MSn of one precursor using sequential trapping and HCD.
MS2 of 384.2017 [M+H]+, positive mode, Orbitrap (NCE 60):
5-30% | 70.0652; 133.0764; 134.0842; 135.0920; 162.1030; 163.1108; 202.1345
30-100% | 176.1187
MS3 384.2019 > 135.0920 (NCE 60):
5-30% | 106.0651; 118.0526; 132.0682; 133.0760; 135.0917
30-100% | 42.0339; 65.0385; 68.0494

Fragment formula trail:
C18H25F3N5O+ -(C10H14F3N3O)-> C8H11N2+
formula	C18H24F3N5O
smiles	Cc1cc(N2CCN(C3CCN(CC(F)(F)F)C3=O)CC2)nc(C2CC2)n1
